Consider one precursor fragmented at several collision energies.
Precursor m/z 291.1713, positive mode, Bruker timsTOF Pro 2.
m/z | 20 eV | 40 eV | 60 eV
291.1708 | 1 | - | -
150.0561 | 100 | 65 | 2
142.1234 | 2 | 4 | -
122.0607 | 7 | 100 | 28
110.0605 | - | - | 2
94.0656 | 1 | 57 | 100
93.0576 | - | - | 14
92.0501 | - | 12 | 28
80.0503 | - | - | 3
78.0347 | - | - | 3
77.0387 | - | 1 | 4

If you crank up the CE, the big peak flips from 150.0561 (C8H8NO2+) to 94.0656 (C6H8N+).
1. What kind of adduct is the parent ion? [M+H]+
2. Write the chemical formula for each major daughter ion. 150.0561 C8H8NO2+, 122.0607 C7H8NO+, 94.0656 C6H8N+, 93.0576 C6H7N+, 92.0501 C6H6N+
3. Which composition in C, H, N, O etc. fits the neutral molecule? C16H22N2O3
4. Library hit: 4-methyl-1-(2-{7-oxa-2-azaspiro[4.5]decan-2-yl}-2-oxoethyl)-1,2-dihydropyridin-2-one
5. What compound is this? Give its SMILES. Cc1ccn(CC(=O)N2CCC3(CCCOC3)C2)c(=O)c1
